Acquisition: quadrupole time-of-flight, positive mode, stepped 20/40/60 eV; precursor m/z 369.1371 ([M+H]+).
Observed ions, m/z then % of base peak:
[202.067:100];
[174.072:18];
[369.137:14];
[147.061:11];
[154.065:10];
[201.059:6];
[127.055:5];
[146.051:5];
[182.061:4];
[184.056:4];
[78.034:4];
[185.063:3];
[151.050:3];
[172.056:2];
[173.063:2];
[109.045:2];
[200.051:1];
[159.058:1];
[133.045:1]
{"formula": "C19H17FN4O3", "smiles": "Cc1n[nH]c(=O)c(C(=O)NCc2cccnc2Oc2cccc(F)c2)c1C", "name": "N-{[2-(3-fluorophenoxy)pyridin-3-yl]methyl}-5,6-dimethyl-3-oxo-2,3-dihydropyridazine-4-carboxamide"}
